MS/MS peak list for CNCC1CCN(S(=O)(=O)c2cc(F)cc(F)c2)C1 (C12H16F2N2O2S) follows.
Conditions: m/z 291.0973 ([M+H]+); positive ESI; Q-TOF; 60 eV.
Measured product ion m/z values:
x:82.066; y:14 / x:83.074; y:3 / x:96.081; y:3 / x:113.020; y:100 / x:141.027; y:12
